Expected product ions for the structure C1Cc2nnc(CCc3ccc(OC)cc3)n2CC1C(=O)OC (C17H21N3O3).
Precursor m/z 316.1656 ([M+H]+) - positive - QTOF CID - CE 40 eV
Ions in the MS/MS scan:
#peak_mz | relative abundance
121.065 | 100
136.087 | 43
137.095 | 33
195.101 | 37
284.140 | 5
316.166 | 35
